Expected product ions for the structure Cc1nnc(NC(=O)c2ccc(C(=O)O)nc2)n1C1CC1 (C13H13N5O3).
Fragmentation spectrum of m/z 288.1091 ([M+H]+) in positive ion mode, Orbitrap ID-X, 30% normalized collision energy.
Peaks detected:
> 30 %: 244.119 [C12H14N5O+]	242.104 [C12H12N5O+]	165.077 [C7H9N4O+]	106.029 [C6H4NO+]
5–30 %: 288.109 [C13H14N5O3+]	260.114 [C12H14N5O2+]	226.109 [C12H12N5+]
